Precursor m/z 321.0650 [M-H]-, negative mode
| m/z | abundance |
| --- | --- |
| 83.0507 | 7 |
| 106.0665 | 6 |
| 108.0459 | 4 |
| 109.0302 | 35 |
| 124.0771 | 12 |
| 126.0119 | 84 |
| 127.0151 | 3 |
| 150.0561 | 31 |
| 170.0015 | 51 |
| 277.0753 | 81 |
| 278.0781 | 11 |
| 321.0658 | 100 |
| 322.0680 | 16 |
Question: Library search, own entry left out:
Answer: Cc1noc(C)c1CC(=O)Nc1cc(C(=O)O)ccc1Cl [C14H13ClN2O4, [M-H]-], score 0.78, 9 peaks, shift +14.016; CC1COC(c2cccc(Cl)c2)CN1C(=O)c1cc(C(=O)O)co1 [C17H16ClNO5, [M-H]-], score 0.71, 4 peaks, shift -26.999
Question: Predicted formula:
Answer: C15H15ClN2O4
Question: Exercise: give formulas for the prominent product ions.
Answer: 277.0753 C14H14ClN2O2-; 170.0015 C7H5ClNO2-; 150.0561 C8H8NO2-; 126.0119 C6H5ClN-; 124.0771 C7H10NO-; 108.0459 C6H6NO-; 106.0665 C7H8N-
Question: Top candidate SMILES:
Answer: Cc1noc(C)c1CCC(=O)Nc1cc(Cl)ccc1C(=O)O
Question: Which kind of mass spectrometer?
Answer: Bruker timsTOF Pro 2
Question: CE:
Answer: 20/40/60 eV combined
Question: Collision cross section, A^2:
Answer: 174.8
